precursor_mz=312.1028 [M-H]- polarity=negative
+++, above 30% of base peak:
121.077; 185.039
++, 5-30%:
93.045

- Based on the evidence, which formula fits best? C13H19N3O4S
- What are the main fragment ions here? 185.039 C7H9N2O2S-; 121.077 C7H9N2-; 93.045 C5H5N2-
- Which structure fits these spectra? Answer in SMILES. CC1(C(=O)O)CCCN1S(=O)(=O)c1cnn(C2CCC2)c1
- Instrument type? Bruker timsTOF Pro 2
- CE: 40 eV
- CCS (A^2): 166.7
